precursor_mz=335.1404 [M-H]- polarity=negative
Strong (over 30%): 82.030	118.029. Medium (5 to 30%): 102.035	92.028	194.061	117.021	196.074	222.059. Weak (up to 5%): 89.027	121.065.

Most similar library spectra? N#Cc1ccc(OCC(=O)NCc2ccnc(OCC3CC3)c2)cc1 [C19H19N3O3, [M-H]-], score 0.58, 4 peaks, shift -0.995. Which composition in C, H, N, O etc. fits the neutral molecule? C20H20N2O3. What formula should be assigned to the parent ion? C20H19N2O3-. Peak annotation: 102.035 C7H4N-; 92.028 C6H4O-; 82.030 C4H4NO-. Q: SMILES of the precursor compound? c1ccccc1C(NC(=O)c1ocnc1C)c1ccc(OCC)cc1. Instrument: Bruker timsTOF Pro 2. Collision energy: 60 eV. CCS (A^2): 191.4.
